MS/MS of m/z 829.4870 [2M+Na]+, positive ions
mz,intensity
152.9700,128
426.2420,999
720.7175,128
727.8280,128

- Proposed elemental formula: C22H33N3O4
- Which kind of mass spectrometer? Bruker timsTOF Pro 2
- Collision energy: 60 eV
- Collision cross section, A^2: 280.0
